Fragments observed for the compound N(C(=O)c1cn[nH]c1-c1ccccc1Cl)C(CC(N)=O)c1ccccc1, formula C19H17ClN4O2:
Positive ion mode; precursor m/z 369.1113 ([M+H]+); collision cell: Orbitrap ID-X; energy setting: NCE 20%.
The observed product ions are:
106.0652;0.10 <C7H8N+>
131.0492;0.09 <C9H7O+>
148.0757;0.04 <C9H10NO+>
165.1024;0.13 <C9H13N2O+>
205.0165;1.00 <C10H6ClN2O+>
222.0431;0.12 <C10H9ClN3O+>
310.0744;0.69 <C17H13ClN3O+>
352.0844;0.16 <C19H15ClN3O2+>
